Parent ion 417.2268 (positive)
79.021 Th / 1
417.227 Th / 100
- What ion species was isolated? [M+H]+
- Neutral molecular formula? C24H32O6
- Which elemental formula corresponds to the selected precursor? C24H33O6+
- Instrument: Orbitrap ID-X
- CE: NCE 20
